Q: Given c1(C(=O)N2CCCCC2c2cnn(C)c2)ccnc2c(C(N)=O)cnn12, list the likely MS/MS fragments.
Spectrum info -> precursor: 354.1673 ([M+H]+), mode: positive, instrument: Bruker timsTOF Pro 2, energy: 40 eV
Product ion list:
strong (>30%): 146.0356 [C7H4N3O+]
medium (5-30%): 192.1147 [C10H14N3O+] 149.1079 [C9H13N2+] 226.0727 [C11H8N5O+] 95.0620 [C5H7N2+] 337.1405 [C17H17N6O2+]
weak (<5%): 118.0408 [C6H4N3+] 239.0799 201.0397 [C9H5N4O2+]
